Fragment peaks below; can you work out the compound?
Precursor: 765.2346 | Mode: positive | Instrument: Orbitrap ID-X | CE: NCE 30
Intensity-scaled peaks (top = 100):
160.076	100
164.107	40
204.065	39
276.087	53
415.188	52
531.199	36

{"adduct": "[M+H]+", "neutral_mass": "764.2276", "precursor_ion": "C34H41N2O18+", "fragments": "276.087 C14H14NO5+; 204.065 C11H10NO3+", "formula": "C34H40N2O18", "rdbe": "16", "class": "Amino acids, peptides, and analogues", "groups": "ester; aniline nitrogen; benzene ring", "smiles": "O(COC(C)=O)C(=O)CN(CC(=O)OCOC(C)=O)c1ccccc1OCCOc1ccccc1N(CC(=O)OCOC(C)=O)CC(=O)OCOC(C)=O", "name": "Bapta-am"}
